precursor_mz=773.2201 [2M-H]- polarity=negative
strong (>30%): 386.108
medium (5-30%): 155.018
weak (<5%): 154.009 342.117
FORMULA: C20H21NO5S
FRAGMENTS: 155.018 C7H7O2S-
SMILES: C1CC(C(=O)O)N(C(=O)c2ccc(CS(=O)(=O)c3ccc(C)cc3)cc2)C1
NAME: (2R)-1-{4-[(4-methylbenzenesulfonyl)methyl]benzoyl}pyrrolidine-2-carboxylic acid
INSTRUMENT: Bruker timsTOF Pro 2
COLLISION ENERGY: 20/40/60 eV combined
CCS: 259.2
